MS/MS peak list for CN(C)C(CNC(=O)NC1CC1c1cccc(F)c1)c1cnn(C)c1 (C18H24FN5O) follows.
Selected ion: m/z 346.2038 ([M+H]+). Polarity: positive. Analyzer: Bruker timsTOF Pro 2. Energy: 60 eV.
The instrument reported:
109.0452 100
115.0546 59
135.0609 56
133.0451 41
124.0878 30
95.0608 25
97.0765 18
152.0877 18
